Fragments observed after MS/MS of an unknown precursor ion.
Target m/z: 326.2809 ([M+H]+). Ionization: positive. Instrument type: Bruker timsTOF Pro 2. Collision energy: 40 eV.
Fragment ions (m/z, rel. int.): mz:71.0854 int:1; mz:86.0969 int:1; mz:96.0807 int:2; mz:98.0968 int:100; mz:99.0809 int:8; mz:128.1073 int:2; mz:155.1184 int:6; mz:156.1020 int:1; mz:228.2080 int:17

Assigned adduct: [M+H]+. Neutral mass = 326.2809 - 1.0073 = 325.2736 Da.
Q: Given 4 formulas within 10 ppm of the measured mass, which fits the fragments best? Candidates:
C18H35N3O2 +2.1 ppm, 100%
C11H32FN9O +6.9 ppm, 3%
C13H33F2N7 -9.0 ppm, 2%
C16H34F3N3 +9.7 ppm, 2%
C18H35N3O2 explains the most fragment signal, so it is taken as the formula (+2.1 ppm, 3 rings plus double bonds).
Which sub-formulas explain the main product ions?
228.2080 C12H26N3O+, loss of C6H10O
155.1184 C8H15N2O+, loss of C10H21NO
99.0809 C6H11O+, loss of C12H25N3O
98.0968 C6H12N+, loss of C12H24N2O2
Which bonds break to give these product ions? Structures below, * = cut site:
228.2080 *NCC(=O)N1CCC(CN(CC)CC)CC1
155.1184 *CC1CCN(C(=O)CN*)CC1
99.0809 *C(=O)CC(C)(C)C
Pretty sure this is CCN(CC)CC1CCN(C(=O)CNC(=O)CC(C)(C)C)CC1 - formula checks out as C18H35N3O2.
